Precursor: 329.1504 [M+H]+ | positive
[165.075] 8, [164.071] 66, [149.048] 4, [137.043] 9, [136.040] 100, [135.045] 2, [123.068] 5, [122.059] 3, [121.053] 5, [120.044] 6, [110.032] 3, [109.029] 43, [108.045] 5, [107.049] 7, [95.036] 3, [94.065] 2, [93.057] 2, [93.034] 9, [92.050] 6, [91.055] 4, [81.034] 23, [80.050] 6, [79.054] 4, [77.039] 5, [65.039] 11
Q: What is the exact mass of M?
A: 328.1423
Q: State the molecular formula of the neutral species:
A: C18H20N2O4
Q: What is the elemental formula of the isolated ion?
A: C18H21N2O4+
Q: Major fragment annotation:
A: 164.071 C9H10NO2+, 136.040 C7H6NO2+, 109.029 C6H5O2+
Q: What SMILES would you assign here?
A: COc1ccc(C)cc1NC(=O)CNc1cccc2c1OCCO2
Q: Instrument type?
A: Bruker timsTOF Pro 2
Q: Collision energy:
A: 60 eV
Q: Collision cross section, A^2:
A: 181.8
